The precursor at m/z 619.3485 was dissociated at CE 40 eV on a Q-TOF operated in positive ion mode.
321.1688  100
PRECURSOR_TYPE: [2M+Na]+
How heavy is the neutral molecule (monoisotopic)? 298.1794
Formula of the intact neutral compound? C17H22N4O
Identify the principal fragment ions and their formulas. 321.1688 C17H22N4NaO+
